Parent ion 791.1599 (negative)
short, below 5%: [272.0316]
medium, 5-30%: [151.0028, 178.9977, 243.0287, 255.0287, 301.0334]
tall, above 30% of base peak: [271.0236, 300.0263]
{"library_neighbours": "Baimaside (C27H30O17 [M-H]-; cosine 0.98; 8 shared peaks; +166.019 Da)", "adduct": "[M+Cl]-", "formula": "C36H36O18", "np_class": "Shikimates and Phenylpropanoids; Flavonoids; Flavonols", "name": "Quercetin 3-O-[2''-O-(6'''-O-p-coumaroyl)-b-D-glucopyranosyl]-a-L-rhamnopyranoside", "smiles": "Oc1ccc(-c2oc3cc(O)cc(O)c3c(=O)c2OC2OC(C)C(O)C(O)C2OC2OC(COC(=O)C=Cc3ccc(O)cc3)C(O)C(O)C2O)cc1O", "reported_from": "Ginkgo biloba", "instrument": "Orbitrap ID-X", "collision_energy": "NCE 60"}
